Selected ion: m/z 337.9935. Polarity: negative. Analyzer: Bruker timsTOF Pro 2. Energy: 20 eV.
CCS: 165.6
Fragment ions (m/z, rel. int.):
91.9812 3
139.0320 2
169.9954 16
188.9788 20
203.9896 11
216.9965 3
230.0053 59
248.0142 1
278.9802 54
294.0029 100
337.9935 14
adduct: [M-H]-
formula: C11H14ClNO5S2
smiles: Cc1c(C(=O)O)cc(Cl)cc1S(=O)(=O)NCC[S+](C)[O-]
